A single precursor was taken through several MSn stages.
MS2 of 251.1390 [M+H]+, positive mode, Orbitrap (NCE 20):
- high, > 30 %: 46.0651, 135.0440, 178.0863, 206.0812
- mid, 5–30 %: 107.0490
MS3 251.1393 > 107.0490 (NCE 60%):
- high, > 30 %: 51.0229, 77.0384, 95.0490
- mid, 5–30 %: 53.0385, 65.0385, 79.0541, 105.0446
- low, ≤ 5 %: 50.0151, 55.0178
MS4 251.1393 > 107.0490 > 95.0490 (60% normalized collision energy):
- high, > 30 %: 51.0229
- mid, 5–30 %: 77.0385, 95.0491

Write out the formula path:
C13H19N2O3+ -(C6H12N2O2)-> C7H7O+ -(C)-> C6H7O+
Question: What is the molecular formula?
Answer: C13H18N2O3
Question: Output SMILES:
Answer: CC(NC(=O)c1ccoc1C1CC1)C(=O)N(C)C
